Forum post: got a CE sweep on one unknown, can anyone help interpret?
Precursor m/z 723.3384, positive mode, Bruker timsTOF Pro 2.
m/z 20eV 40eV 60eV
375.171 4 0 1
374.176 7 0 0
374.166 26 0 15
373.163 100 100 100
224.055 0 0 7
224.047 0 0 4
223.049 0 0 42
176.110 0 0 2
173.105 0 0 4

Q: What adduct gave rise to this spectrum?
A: [2M+Na]+
Q: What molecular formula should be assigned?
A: C20H22N4O2
Q: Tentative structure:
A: CC(C)C(NC(=O)CCc1nc2ccccc2c(=O)[nH]1)c1ccccn1
Q: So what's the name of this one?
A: N-[2-methyl-1-(pyridin-2-yl)propyl]-3-(4-oxo-3,4-dihydroquinazolin-2-yl)propanamide
